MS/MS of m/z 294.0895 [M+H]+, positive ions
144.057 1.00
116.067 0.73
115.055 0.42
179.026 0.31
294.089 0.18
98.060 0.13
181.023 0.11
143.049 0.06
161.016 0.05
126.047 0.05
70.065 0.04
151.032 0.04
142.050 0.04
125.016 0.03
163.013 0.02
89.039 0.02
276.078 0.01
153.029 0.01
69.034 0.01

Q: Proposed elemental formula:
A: C15H16ClNO3
Q: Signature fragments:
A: 125.016 = chlorobenzyl, 70.065 = pyrrolinium (proline/pyrrolidine immonium)
Q: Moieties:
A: carboxylic acid, amide, benzene ring, pyrrolidine, aryl chloride
Q: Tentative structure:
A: O=C(O)C1CCN(C(=O)C2CC2c2cccc(Cl)c2)C1
Q: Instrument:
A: Bruker timsTOF Pro 2
Q: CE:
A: 20/40/60 eV combined
Q: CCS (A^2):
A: 169.8
